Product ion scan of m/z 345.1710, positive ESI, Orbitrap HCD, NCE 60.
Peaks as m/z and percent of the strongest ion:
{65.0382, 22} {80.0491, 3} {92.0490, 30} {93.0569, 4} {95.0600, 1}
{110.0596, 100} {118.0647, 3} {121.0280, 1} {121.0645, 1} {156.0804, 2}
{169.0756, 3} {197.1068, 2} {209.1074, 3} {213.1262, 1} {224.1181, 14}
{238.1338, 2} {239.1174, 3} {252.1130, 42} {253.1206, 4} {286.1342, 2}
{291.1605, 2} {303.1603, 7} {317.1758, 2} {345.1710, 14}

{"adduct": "[M+H]+", "formula": "C21H20N4O", "smiles": "Cc1ccc(-c2nc(C)c3c(n2)N(Cc2ccccn2)C(=O)CC3)cc1"}
